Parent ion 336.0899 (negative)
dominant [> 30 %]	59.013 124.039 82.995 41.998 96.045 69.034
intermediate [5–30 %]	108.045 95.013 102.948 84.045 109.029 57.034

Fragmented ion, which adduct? [M-H]-
Elemental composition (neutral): C16H19NO5S
Precursor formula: C16H18NO5S-
Inferred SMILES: s1cccc1C(O)(CNC(=O)C(C)(C)OC(C)=O)c1ccco1
Instrument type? Orbitrap ID-X
Which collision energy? NCE 60%
